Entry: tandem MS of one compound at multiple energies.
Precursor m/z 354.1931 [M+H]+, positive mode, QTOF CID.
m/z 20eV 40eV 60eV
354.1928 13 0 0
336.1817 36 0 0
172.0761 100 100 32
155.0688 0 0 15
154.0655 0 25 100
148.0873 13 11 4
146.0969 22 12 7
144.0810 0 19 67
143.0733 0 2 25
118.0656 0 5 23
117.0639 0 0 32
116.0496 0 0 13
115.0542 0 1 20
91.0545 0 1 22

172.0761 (C11H10NO+) dominates at low energy and 154.0655 (C11H8N+) at high energy.
FORMULA: C19H23N5O2
SMILES: CCn1c(C(=O)NCC2CC(c3nnc[nH]3)CC2O)cc2ccccc21
NAME: 1-ethyl-N-{[(1S,2S,4R)-2-hydroxy-4-(4H-1,2,4-triazol-3-yl)cyclopentyl]methyl}-1H-indole-2-carboxamide
